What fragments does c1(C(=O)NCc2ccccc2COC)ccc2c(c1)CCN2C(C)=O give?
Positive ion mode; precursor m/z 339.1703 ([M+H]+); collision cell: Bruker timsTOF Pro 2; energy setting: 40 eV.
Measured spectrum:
dominant, >30% at m/z 146.0608; 188.0711.
intermediate, 5-30% at m/z 118.0658.
minor, <5% at m/z 105.0705.
CCS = 186.0
